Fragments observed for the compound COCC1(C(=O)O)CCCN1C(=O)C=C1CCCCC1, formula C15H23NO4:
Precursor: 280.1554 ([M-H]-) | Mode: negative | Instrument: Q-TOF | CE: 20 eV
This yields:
280.156 38 C15H22NO4-
204.140 89 C13H18NO-
158.082 100 C7H12NO3-
121.066 73 C8H9O-
82.067 4 C5H8N-
75.008 2
Ion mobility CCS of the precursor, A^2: 169.2
